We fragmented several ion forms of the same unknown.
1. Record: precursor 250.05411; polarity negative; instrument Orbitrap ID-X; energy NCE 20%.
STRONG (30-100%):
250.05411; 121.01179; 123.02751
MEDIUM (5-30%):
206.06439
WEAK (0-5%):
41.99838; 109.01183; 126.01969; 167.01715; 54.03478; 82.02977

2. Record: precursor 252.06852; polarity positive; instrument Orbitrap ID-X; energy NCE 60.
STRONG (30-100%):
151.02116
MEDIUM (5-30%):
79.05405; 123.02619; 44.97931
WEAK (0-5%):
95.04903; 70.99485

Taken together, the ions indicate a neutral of 251.0614 from 250.05411 as [M-H]-, 251.0612 from 252.06852 as [M+H]+.
formula	C12H13NO3S
fragments	from the [M+H]+ precursor, 151.02116 C8H7OS+; 123.02619 C7H7S+
smiles	C1(NC(=O)c2cc3c(s2)CCC3)(C(=O)O)CC1
